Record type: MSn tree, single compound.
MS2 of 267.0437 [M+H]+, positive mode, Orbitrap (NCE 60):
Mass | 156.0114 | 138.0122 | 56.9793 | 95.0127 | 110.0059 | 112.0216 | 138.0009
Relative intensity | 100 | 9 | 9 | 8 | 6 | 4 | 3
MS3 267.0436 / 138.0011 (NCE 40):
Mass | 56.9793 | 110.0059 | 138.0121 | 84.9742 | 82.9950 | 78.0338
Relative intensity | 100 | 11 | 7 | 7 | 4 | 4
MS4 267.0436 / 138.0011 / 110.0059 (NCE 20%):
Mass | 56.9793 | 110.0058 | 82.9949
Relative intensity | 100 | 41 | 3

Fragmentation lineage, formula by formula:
C11H11N2O4S+, minus C5H7NO3 gives C6H4NOS+, minus CO gives C5H4NS+
Which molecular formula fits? C11H10N2O4S. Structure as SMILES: c1(C(=O)NCCc2nc(C(=O)O)cs2)ccco1. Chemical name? 2-{2-[(furan-2-yl)formamido]ethyl}-1,3-thiazole-4-carboxylic acid.
